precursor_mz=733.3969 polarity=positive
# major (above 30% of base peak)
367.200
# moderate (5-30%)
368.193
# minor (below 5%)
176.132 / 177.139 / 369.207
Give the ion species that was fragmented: [2M+H]+
Top-ranked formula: C22H26N2O3
Enter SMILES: COc1ccc2c(c1)CC(C(=O)N1CCCCCC1c1ccncc1)CO2
MS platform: Bruker timsTOF Pro 2
Which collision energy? 60 eV
CCS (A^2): 266.7
